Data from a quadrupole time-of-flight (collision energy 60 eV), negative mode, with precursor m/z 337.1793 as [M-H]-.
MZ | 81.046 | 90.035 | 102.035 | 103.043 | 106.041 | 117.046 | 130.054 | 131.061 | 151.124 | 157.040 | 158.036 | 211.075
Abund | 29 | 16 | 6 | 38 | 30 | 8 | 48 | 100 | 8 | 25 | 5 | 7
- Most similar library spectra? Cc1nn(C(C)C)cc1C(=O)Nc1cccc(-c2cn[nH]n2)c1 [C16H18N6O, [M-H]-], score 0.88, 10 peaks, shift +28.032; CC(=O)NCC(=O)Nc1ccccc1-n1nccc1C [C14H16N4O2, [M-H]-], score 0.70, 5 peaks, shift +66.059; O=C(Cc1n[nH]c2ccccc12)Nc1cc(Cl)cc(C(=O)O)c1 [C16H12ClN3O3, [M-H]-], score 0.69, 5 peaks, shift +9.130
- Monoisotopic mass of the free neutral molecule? 338.1855
- Chemical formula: C18H22N6O
- Proposed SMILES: CCC(CC)n1ncc(C(=O)Nc2cccc(-c3cn[nH]n3)c2)c1C
